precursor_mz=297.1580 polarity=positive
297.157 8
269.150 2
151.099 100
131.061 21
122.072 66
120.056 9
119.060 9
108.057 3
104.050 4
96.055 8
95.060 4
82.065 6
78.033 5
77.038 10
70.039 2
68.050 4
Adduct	[M+H]+
Candidate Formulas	C13H20F4N2O (-1.5 ppm), C13H21ClN6 (-3.0 ppm), C14H16N8 (+3.1 ppm), C10H24N4O4S (-3.7 ppm); 23 CHNOPSFCl formulas within 10 ppm
Formula	C14H16N8
Fragments	151.099 C7H11N4+; 122.072 C6H8N3+; 120.056 C6H6N3+; 96.055 C4H6N3+; 77.038 C6H5+
Diagnostic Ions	77.038 = phenyl
Smiles	c1(CNC2CCc3ncnn3C2)nnnn1-c1ccccc1
Instrument	Bruker timsTOF Pro 2
Collision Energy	20/40/60 eV combined
Ccs	168.5
